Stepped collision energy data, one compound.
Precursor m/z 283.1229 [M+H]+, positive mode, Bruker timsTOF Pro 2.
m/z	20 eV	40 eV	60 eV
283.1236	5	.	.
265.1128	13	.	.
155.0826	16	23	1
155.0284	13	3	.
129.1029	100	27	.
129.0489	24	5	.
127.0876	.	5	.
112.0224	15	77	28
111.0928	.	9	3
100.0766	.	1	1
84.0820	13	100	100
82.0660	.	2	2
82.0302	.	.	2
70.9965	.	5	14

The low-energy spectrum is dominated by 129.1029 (C6H13N2O+), the high-energy spectrum by 84.0820 (C5H10N+).
{"formula": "C12H18N4O2S", "smiles": "Cc1nc(CNC(=O)NC2CCCCNC2=O)cs1"}
